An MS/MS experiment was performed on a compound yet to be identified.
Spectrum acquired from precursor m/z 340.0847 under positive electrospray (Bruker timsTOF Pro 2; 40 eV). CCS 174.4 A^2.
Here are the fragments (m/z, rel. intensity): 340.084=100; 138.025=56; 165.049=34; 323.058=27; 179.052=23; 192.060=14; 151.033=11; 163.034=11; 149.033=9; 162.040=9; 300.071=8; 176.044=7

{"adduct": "[M+H]+", "neutral_mass": "339.0766", "precursor_ion": "C14H13F3N5S+", "fragments": "323.058 C14H10F3N4S+; 300.071 C14H11FN5S+; 192.060 C9H10N3S+; 176.044 C6H5F3N3+; 165.049 C8H9N2S+; 162.040 C6H5F3N2+; 151.033 C7H7N2S+; 149.033 C5H4F3N2+", "neutral_losses": "H3N (ammonia) to 323.058", "formula": "C14H12F3N5S", "rdbe": "10", "groups": "aniline nitrogen; thiophene; pyrimidine; trifluoromethyl", "smiles": "s1cc(C)c2c(NCc3ncc(C(F)(F)F)cn3)nc(C)nc12", "name": "2,5-dimethyl-N-{[5-(trifluoromethyl)pyrimidin-2-yl]methyl}thieno[2,3-d]pyrimidin-4-amine"}
